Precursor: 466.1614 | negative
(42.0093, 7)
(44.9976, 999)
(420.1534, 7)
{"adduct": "[M+HCOO]-", "candidate_formulas": "C18H24ClN7O3 (+0.7 ppm), C13H29F2N5O4S2 (+0.7 ppm), C14H22F3N9OS (+2.8 ppm), C15H31Cl2F2N5S (-3.2 ppm); 75 CHNOPSFCl formulas within 5 ppm", "formula": "C18H24ClN7O3", "fragments": "44.9976 CHO2-", "rdbe": "10", "smiles": "c1cc(Cl)ccc1-n1nnnc1CN1CCN(C(=O)NCCC(=O)OCC)CC1", "instrument": "Orbitrap ID-X", "collision_energy": "20% (normalized)"}
